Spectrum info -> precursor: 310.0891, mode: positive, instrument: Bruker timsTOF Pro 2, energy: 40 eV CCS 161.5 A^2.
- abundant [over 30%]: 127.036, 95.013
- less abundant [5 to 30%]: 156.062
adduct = [M+H]+
candidate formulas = C8H13F2N7O2S (-0.4 ppm), C7H15ClF3N5O3 (+0.9 ppm), C15H13F2NO4 (+1.8 ppm), C9H14F2N5O3P (+5.1 ppm), C13H21ClFNS2 (+9.8 ppm); 54 CHNOPSFCl formulas within 10 ppm
formula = C15H13F2NO4
fragments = 156.062 C8H8F2N+, 127.036 C7H5F2+, 95.013 C5H3O2+
groups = carboxylic acid; amide; benzene ring; furan; aryl fluoride
smiles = O=C(O)CCN(Cc1cccc(F)c1F)C(=O)c1ccoc1
